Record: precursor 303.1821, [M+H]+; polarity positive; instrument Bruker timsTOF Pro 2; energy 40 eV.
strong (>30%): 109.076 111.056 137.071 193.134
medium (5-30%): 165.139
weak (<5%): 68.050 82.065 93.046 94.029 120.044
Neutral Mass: 302.1743
Precursor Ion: C16H23N4O2+
Formula: C16H22N4O2
Rdbe: 8
Smiles: Cc1nn(CC(C)C)c(C)c1CC(=O)Nc1ncccc1O
